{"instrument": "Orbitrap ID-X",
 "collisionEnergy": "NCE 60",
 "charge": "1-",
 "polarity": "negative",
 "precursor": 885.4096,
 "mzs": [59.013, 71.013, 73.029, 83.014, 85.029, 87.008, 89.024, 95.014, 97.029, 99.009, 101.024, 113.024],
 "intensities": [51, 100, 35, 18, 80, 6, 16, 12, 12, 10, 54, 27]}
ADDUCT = [M+HCOO]-
NEUTRAL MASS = 840.4144
PRECURSOR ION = C43H65O19-
DIAGNOSTIC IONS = 113.024 = hexuronic-acid or hexose ring fragment; 59.013 = acetate or sugar cross-ring ion
FORMULA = C42H64O17
SMILES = COC1CC(OC2CCC3(C)C(=CCC4C3CCC3(C)C(C5=CC(=O)OC5)CCC43O)C2)OC(C)C1OC1OC(COC2OC(CO)C(O)C(O)C2O)C(O)C(O)C1O
